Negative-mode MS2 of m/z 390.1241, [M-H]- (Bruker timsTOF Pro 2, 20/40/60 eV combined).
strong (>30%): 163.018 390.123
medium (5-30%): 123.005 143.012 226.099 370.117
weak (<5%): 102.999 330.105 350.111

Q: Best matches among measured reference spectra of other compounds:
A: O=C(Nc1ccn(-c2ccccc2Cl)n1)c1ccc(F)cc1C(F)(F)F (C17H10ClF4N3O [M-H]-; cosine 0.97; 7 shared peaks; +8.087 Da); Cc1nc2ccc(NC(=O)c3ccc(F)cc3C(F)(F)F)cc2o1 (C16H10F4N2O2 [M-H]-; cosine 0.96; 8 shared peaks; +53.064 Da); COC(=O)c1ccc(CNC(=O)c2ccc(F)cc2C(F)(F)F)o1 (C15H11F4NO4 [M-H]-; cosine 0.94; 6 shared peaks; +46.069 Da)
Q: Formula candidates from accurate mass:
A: C20H17F4N3O (+1.5 ppm), C17H19ClFN7O (-2.5 ppm), C13H29NO8S2 (-5.3 ppm), C13H23ClN7O3P (+6.5 ppm), C18H19F2N5OS (+9.0 ppm); 124 CHNOPSFCl formulas within 10 ppm
Q: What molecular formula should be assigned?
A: C20H17F4N3O
Q: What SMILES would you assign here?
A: Cc1ccc(C)c(-n2ncc(NC(=O)c3ccc(F)cc3C(F)(F)F)c2C)c1
